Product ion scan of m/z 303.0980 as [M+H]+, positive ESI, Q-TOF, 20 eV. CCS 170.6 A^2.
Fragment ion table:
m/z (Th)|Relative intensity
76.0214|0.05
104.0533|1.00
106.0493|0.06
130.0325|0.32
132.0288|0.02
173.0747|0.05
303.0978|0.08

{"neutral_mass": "302.0901", "precursor_ion": "C13H17F2N2O2S+", "fragments": "130.0325 C5H8NOS+; 104.0533 C4H10NS+; 76.0214 C2H6NS+", "formula": "C13H16F2N2O2S", "rdbe": "6", "groups": "urea; thioether; benzene ring; aryl fluoride", "smiles": "O=C(NCCOc1ccc(F)c(F)c1)N1CCSCC1"}
